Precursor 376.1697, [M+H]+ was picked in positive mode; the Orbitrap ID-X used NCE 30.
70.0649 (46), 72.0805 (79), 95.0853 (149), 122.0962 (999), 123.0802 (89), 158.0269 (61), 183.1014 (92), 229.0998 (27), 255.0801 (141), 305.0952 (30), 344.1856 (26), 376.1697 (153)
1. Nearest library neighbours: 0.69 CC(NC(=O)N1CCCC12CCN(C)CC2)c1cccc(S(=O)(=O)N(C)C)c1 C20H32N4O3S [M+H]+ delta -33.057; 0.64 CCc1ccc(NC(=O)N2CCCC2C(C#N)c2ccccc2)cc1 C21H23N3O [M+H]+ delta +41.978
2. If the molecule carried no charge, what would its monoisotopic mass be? 375.1617
3. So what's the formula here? C19H25N3O3S
4. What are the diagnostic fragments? 70.0649 = pyrrolinium (proline/pyrrolidine immonium)
5. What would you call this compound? N-(2,3-DIMETHYLPHENYL)-3,5-DIMETHYL-4-(PYRROLIDINE-1-SULFONYL)-1H-PYRROLE-2-CARBOXAMIDE
6. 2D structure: c1ccc(C)c(C)c1NC(=O)c1[nH]c(C)c(S(=O)(=O)N2CCCC2)c1C
